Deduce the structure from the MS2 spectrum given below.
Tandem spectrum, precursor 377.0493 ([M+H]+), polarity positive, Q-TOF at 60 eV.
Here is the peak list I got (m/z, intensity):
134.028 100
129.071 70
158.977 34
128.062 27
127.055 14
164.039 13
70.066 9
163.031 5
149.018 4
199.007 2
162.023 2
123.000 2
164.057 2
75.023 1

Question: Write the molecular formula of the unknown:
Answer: C15H18Cl2N2O3S
Question: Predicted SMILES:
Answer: O=C(CN1CCCS1(=O)=O)N1CCCC1c1ccc(Cl)c(Cl)c1
